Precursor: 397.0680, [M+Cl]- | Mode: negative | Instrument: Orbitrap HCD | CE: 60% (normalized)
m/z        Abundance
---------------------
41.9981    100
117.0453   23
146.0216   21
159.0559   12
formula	C17H13F3N4O2
precursor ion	C17H13ClF3N4O2-
diagnostic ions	41.9981 = cyanate
groups	amide; benzene ring; pyridine; trifluoromethyl
smiles	c1ccccc1-c1nnc(CCNC(=O)c2ccnc(C(F)(F)F)c2)o1
